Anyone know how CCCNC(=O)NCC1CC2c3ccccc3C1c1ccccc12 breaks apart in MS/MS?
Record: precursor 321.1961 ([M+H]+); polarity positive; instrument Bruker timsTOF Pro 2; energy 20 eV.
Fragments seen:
intense, above 30% of base peak: [219.1173 / 236.1443 / 321.1968]
moderate, 5-30%: [91.0549 / 143.1182 / 178.0783]
